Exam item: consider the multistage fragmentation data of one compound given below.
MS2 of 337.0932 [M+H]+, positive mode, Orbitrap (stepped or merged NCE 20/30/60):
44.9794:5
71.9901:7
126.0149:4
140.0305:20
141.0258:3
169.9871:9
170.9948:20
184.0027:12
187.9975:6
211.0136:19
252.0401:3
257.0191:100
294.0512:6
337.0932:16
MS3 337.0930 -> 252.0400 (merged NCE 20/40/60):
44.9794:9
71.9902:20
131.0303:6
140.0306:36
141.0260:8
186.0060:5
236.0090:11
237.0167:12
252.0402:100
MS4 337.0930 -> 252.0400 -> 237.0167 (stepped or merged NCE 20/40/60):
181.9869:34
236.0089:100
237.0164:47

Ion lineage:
C15H15F2N4OS+ -(C4H7NO)-> C11H8F2N3S+ -(CH3)-> C10H5F2N3S+
FORMULA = C15H14F2N4OS
SMILES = CC(C#N)CN(C)C(=O)c1csc(Nc2cc(F)cc(F)c2)n1
